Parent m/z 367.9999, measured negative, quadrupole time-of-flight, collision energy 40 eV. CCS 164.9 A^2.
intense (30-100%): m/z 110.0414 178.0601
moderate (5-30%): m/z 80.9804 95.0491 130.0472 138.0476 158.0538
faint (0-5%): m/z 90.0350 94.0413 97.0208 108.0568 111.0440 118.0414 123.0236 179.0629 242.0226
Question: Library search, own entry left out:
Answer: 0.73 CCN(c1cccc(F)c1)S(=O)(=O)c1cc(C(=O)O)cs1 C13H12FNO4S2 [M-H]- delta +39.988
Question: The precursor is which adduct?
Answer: [M-H]-
Question: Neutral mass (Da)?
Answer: 369.0065
Question: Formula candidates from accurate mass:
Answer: C10H13Cl2N5O4S (+1.8 ppm), C11H10F3N3O4S2 (+1.9 ppm), C8H15Cl2FN3O6P (+3.3 ppm), C14H12ClF4NS2 (+9.7 ppm); 158 CHNOPSFCl formulas within 10 ppm
Question: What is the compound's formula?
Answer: C11H10F3N3O4S2
Question: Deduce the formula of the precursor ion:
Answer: C11H9F3N3O4S2-
Question: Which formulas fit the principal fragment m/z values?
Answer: 178.0601 C6H7F3N3-, 158.0538 C6H6F2N3-, 138.0476 C6H5FN3-, 130.0472 C6H6F2N-, 80.9804 C4HS-
Question: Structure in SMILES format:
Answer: Cc1cc(NS(=O)(=O)c2cc(C(=O)O)cs2)nn1CC(F)(F)F
